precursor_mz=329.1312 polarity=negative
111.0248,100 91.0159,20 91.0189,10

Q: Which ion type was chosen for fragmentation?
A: [M-H]-
Q: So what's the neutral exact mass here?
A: 330.1380
Q: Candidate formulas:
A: C11H25ClFN4O2P (-0.9 ppm), C18H19FN2O3 (+1.5 ppm), C15H23ClF4O (+3.4 ppm), C12H24ClFN2O5 (+8.2 ppm); 57 CHNOPSFCl formulas within 10 ppm
Q: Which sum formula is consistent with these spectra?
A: C18H19FN2O3
Q: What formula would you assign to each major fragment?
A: 111.0248 C6H4FO-, 91.0189 C6H3O-
Q: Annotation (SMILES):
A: O=C(Nc1cccc(CN2CCOCC2)c1)c1c(O)cccc1F
Q: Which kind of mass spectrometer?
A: Bruker timsTOF Pro 2
Q: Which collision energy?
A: 60 eV
Q: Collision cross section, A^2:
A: 197.0
